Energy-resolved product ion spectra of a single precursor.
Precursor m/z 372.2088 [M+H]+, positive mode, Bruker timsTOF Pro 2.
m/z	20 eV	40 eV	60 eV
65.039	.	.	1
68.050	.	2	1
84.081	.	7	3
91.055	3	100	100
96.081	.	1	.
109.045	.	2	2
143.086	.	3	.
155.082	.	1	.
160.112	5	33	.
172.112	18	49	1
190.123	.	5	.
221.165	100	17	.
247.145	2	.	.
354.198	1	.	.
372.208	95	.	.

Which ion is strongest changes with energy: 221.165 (C13H21N2O+) at the low end, 91.055 (C7H7+) at the high end.
Formula	C21H26FN3O2
Smiles	CN(CC1(O)CCN(Cc2ccccc2)C1)C(=O)NCc1cccc(F)c1
